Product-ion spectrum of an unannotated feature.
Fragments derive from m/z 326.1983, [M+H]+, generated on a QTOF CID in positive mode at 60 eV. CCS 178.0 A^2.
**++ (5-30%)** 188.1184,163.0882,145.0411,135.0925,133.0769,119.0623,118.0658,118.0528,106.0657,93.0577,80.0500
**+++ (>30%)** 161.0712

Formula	C18H23N5O
Smiles	c12cnccc1N(C(=O)c1cnn3c1CC(CN(C)C)CC3)CC2
